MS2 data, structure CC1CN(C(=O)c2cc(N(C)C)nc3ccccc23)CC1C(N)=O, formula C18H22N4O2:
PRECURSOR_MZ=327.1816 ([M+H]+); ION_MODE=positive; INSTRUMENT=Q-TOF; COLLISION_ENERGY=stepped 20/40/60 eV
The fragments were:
m/z,相対強度,帰属
103.055,5,
128.050,6,C9H6N+
129.058,7,C9H7N+
130.065,23,C9H8N+
144.081,10,
157.076,6,C10H9N2+
158.084,5,C10H10N2+
171.092,49,C11H11N2+
173.108,9,C11H13N2+
199.087,15,C12H11N2O+
201.103,7,C12H13N2O+
327.182,100,C18H23N4O2+
Ion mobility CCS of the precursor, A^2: 179.3
